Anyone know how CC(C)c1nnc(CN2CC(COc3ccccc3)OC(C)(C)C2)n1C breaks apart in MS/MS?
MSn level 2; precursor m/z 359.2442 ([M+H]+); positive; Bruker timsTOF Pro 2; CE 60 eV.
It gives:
m/z 70.066  20 C4H8N+; 77.039  23 C6H5+; 84.081  39 C5H10N+; 85.089  12 C5H11N+; 91.055  22 C7H7+; 98.061  96 C5H8NO+; 98.097  100 C6H12N+; 105.071  13 C8H9+; 107.050  22 C7H7O+; 126.103  40 C6H12N3+; 140.108  17 C8H14NO+; 234.150  14 C14H20NO2+.
Ion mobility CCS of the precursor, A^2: 190.7
